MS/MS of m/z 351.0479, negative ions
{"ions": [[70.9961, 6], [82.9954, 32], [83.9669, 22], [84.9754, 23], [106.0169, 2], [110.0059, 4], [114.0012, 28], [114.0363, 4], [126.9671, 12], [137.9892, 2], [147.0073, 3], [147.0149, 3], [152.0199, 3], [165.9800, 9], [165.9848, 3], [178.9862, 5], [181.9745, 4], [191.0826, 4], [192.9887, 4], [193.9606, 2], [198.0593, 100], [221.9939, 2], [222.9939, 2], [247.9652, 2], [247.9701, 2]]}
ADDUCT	[M-H]-
CANDIDATE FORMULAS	C15H16N2O4S2 (+0.1 ppm), C9H13ClF4N4O4 (-2.8 ppm), C19H12O7 (-8.9 ppm); 139 CHNOPSFCl formulas within 10 ppm
FORMULA	C15H16N2O4S2
RDBE	9
SMILES	O=C(O)CN(C(=O)c1csc(-c2cccs2)n1)C1CCOCC1
NAME	2-[N-(oxan-4-yl)-1-[2-(thiophen-2-yl)-1,3-thiazol-4-yl]formamido]acetic acid
INSTRUMENT	Bruker timsTOF Pro 2
COLLISION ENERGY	60 eV
CCS	188.3
